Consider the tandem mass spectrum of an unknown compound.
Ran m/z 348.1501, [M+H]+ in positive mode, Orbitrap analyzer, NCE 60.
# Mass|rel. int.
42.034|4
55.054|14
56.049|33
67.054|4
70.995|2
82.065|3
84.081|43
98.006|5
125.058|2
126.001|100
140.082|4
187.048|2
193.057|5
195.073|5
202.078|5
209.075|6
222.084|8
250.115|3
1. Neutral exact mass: 347.1416
2. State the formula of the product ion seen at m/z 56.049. C3H6N+
3. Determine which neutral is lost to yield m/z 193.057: C6H11N4O
4. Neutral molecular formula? C16H21N5O2S
5. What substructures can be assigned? amide, piperidine, thiazole
6. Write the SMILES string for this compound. c1(C(=O)N2CCCC(Oc3nccnc3N(C)C)C2)scnc1C
